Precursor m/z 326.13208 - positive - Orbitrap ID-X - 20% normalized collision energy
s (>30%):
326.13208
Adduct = [M+H]+
Formula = C18H19N3OS
